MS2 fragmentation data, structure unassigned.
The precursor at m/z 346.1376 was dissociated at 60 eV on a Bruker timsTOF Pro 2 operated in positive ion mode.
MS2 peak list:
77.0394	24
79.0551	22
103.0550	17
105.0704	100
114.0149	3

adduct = [M+H]+
formula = C18H17F2N3O2
smiles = Cc1ccc(CN2CCC(NC(=O)c3ncc(F)cc3F)C2=O)cc1
